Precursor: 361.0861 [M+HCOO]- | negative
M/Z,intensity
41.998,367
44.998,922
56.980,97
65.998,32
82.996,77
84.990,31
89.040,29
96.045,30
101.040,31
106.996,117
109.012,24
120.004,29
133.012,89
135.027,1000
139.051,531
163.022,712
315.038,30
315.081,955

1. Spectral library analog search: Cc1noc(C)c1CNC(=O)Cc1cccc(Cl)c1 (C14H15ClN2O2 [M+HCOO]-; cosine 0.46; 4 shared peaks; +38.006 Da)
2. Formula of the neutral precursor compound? C16H16N2O3S
3. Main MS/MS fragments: 315.081 C16H15N2O3S-, 163.022 C9H7OS-, 139.051 C6H7N2O2-, 135.027 C8H7S-, 41.998 CNO-
4. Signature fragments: 41.998 = cyanate
5. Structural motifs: amide; furan; thiophene
6. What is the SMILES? Cc1noc(C)c1C(=O)NCC(c1ccco1)c1cccs1
7. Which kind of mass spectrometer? Orbitrap ID-X, MSn scans merged into one pseudo-MS2
8. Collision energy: NCE 15/20/40/60 merged
